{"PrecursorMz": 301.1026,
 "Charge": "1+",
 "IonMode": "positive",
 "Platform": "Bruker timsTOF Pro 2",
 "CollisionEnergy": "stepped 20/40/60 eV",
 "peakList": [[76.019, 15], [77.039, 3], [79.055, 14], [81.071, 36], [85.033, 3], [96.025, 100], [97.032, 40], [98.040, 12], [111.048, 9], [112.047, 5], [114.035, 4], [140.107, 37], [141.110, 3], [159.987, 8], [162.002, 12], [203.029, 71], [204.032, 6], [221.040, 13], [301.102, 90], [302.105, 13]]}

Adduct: [M+H]+
Formula: C13H17FN2O3S
Fragments: 221.040 C7H10FN2O3S+, 203.029 C7H8FN2O2S+, 162.002 C5H5FNO2S+, 159.987 C5H3FNO2S+, 140.107 C8H14NO+, 98.040 C5H5FN+, 96.025 C5H3FN+, 81.071 C6H9+
Groups: sulfonamide, pyridine, morpholine, aryl fluoride
Smiles: O=S(=O)(c1cncc(F)c1)N1CCOCC12CCCC2
